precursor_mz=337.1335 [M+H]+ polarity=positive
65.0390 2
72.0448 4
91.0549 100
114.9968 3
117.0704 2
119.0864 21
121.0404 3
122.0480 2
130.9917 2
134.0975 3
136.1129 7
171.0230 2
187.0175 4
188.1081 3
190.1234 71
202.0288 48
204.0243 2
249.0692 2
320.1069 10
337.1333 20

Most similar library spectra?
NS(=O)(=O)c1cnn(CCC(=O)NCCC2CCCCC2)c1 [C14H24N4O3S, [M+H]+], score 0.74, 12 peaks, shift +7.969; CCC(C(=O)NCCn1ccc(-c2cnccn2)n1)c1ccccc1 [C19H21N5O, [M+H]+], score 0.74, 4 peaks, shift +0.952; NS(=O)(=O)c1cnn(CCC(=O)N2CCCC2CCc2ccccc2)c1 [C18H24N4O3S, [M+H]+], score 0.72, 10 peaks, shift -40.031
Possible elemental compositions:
C13H14F2N8O (+1.1 ppm), C15H20N4O3S (+1.8 ppm), C8H20F3N6O3P (-7.2 ppm); 66 CHNOPSFCl formulas within 10 ppm
Predicted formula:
C15H20N4O3S
Can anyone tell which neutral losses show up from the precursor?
H3N (ammonia) to 320.1069
Candidate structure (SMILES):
N(CC(C)c1ccccc1)C(=O)CCn1cc(S(N)(=O)=O)cn1
Which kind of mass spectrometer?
Bruker timsTOF Pro 2
Collision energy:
20/40/60 eV combined
CCS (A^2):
184.4
